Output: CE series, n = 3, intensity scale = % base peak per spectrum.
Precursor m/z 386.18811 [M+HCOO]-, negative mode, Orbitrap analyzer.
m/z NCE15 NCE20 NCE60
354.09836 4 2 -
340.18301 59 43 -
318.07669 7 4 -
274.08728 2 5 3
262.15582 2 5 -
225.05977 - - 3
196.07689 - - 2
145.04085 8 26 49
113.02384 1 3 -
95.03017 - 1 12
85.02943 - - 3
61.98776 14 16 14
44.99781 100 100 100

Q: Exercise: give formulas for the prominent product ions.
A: 340.18301 C20H23FN3O-; 145.04085 C8H5N2O-; 95.03017 C6H4F-
Q: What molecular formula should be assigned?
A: C20H24FN3O
Q: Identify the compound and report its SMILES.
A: N(CC)(CC)CCN1C(=O)c2ccccc2NC1c1cccc(F)c1
